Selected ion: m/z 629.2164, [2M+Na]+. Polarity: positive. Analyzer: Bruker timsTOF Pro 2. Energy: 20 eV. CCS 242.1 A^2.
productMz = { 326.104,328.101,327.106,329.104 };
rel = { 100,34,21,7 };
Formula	C16H18ClN3O
